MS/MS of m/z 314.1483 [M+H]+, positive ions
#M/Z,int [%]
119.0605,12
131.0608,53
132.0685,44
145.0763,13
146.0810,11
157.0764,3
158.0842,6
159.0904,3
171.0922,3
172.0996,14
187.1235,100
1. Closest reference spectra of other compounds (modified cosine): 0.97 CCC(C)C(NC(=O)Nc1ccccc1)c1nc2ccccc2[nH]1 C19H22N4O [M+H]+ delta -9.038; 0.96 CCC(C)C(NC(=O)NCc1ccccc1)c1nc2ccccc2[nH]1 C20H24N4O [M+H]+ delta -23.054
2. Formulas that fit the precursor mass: C10H24N3O6P (+2.4 ppm), C15H18F3N3O (+2.6 ppm), C11H25Cl2N5O (-8.3 ppm); 34 CHNOPSFCl formulas within 10 ppm
3. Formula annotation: C15H18F3N3O
4. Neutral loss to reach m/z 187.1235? C3H4F3NO
5. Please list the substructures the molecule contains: amide, benzene ring, imidazole, trifluoromethyl
6. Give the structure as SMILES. FC(F)(F)CC(=O)NC(c1nc2ccccc2[nH]1)C(C)CC
7. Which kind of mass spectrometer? Bruker timsTOF Pro 2
8. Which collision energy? 40 eV
9. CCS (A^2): 169.5
